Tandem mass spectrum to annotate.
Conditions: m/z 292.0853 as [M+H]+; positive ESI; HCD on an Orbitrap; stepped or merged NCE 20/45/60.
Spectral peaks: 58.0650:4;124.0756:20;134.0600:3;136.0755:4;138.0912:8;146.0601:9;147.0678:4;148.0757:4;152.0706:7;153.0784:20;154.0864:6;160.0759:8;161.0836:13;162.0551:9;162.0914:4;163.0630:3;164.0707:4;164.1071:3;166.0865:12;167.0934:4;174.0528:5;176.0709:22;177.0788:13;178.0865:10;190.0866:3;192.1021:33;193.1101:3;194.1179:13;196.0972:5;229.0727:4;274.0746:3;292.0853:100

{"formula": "C11H17NO6S", "groups": "alcohol, methoxy, aniline nitrogen, sulfonic acid, benzene ring", "smiles": "COc1cc(NCC(O)CS(=O)(=O)O)cc(OC)c1"}
